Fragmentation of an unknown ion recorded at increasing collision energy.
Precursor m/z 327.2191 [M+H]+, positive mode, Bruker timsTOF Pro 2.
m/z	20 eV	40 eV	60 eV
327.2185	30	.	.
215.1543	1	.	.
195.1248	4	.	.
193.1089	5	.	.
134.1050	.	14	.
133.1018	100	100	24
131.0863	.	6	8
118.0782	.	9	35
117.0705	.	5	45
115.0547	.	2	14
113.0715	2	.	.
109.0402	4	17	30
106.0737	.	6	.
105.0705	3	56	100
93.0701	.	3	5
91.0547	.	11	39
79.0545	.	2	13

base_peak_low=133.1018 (C10H13+); base_peak_high=105.0705 (C8H9+)
Fragments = 133.1018 C10H13+; 118.0782 C9H10+; 117.0705 C9H9+; 115.0547 C9H7+; 109.0402 C5H5N2O+; 105.0705 C8H9+; 91.0547 C7H7+; 79.0545 C6H7+
Formula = C19H26N4O
Smiles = C1CN(Cc2ccc(C(C)C)cc2)CCN1C(=O)c1cnn(C)c1
